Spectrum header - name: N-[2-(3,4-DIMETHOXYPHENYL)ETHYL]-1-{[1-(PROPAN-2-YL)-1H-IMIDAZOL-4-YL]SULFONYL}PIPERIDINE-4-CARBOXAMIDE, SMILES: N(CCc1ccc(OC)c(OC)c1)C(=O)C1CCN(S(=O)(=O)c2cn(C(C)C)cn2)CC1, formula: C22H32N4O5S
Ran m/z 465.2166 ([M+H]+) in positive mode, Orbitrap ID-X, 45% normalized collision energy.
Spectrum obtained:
-----
82.0649 ... 17.2 C5H8N+
157.0428 ... 21.2 C6H9N2OS+
159.0584 ... 25.6 C6H11N2OS+
165.0908 ... 45.6 C10H13O2+
191.0483 ... 30.3 C6H11N2O3S+
202.0643 ... 78.7 C7H12N3O2S+
256.1111 ... 100.0 C11H18N3O2S+
284.1063 ... 36.1 C12H18N3O3S+
-----
